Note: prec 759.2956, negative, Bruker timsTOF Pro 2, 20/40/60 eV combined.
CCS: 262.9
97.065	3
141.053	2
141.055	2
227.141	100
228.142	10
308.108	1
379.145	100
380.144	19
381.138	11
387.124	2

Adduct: [2M-H]-
Formula: C19H25ClN2O4
Fragments: 227.141 C11H19N2O3-
Rdbe: 8
Smiles: CC(C)(CC(=O)O)CC(=O)N1CCN(C(=O)Cc2ccccc2Cl)CC1
